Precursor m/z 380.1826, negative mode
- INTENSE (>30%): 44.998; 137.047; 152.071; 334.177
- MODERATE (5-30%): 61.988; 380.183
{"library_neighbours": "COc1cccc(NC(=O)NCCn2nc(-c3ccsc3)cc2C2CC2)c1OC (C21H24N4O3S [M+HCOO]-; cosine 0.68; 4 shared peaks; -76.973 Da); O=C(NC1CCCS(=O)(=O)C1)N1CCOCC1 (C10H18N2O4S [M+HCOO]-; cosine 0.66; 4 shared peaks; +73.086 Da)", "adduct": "[M+HCOO]-", "neutral_mass": "335.1845", "candidate_formulas": "C15H27F2N3OS (+0.3 ppm), C17H25N3O4 (-0.3 ppm), C17H31ClFNS (-1.7 ppm), C12H26ClN7O2 (+2.2 ppm), C10H25N9O2S (-2.4 ppm); 14 CHNOPSFCl formulas within 5 ppm", "formula": "C17H25N3O4", "fragments": "334.177 C17H24N3O4-, 152.071 C8H10NO2-, 137.047 C7H7NO2-", "smiles": "COc1cc(NC(=O)NC2CN(C3CCOCC3)C2)cc(OC)c1", "instrument": "Orbitrap ID-X", "collision_energy": "merged NCE 15/20/60"}
